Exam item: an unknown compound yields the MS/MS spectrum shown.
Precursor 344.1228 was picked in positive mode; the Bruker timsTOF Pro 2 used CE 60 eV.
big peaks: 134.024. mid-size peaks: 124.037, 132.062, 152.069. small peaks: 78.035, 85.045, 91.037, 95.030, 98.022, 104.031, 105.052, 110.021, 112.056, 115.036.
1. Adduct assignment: [M+H]+
2. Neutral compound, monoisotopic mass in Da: 343.1144
3. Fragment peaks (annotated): 152.069 C6H9F3N+; 134.024 C7H4NO2+; 124.037 C4H5F3N+
4. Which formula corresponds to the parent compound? C15H16F3N3O3
5. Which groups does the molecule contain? amide, nitrile, piperidine, furan, trifluoromethyl
6. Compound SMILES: CC(=O)N1CC(NC(=O)c2cc(C#N)oc2C)CCC1C(F)(F)F
7. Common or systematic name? N-[1-acetyl-6-(trifluoromethyl)piperidin-3-yl]-5-cyano-2-methylfuran-3-carboxamide
